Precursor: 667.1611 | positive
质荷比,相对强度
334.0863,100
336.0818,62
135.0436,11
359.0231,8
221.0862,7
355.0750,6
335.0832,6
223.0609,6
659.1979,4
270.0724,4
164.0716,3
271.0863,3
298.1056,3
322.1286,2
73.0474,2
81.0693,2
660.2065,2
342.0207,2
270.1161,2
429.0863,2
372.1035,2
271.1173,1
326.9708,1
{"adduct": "[2M+H]+", "formula": "C17H16ClNO4", "fragments": "164.0716 C9H10NO2+, 135.0436 C8H7O2+", "smiles": "O=C(Nc1cc2c(cc1Cl)OCCCO2)c1ccoc1C1CC1", "instrument": "Bruker timsTOF Pro 2", "collision_energy": "stepped 20/40/60 eV", "ccs": "236.4"}
